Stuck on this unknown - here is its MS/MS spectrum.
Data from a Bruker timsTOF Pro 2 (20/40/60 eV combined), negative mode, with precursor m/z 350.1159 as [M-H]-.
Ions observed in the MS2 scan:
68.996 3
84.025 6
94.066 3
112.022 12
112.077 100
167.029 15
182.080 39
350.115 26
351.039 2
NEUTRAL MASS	351.1228
FORMULA	C14H20F3N3O2S
RDBE	5
GROUPS	urea; morpholine; thiazole; trifluoromethyl
SMILES	CCc1cnc(CNC(=O)N2CC(C(F)(F)F)OC(C)(C)C2)s1
